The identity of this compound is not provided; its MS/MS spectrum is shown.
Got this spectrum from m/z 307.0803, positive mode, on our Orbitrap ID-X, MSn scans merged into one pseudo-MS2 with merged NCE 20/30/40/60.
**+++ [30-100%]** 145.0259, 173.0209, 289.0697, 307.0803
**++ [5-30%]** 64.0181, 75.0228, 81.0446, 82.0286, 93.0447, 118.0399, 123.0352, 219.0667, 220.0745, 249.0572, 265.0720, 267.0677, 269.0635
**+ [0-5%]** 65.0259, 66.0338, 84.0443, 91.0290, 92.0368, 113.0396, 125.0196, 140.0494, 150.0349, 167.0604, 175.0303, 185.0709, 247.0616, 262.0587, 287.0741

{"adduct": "[M+H]+", "formula": "C14H9F3N4O", "smiles": "O=C(Nc1cccn2ncnc12)c1ccccc1C(F)(F)F", "name": "N-{[1,2,4]TRIAZOLO[1,5-A]PYRIDIN-8-YL}-2-(TRIFLUOROMETHYL)BENZAMIDE"}
